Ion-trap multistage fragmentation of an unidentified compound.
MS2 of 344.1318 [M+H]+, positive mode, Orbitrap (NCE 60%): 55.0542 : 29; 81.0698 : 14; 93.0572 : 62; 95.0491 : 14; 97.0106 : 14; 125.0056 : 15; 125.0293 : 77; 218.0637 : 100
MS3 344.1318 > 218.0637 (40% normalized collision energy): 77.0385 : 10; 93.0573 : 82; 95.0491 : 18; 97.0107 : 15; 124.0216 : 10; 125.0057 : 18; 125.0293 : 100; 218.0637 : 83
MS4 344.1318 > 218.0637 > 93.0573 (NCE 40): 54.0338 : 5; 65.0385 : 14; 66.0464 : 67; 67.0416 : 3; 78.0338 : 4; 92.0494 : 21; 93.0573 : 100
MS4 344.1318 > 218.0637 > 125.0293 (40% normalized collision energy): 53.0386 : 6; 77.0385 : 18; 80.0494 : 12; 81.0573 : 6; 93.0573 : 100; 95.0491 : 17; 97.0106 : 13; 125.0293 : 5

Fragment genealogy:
C19H22NO3S+ -(C7H10O2)-> C12H12NOS+ -(C6H5O)-> C6H7NS+
Empirical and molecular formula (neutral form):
C19H21NO3S
Putative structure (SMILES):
N(C(=O)C1CCOC(C)C1)=S(=O)(c1ccccc1)c1ccccc1
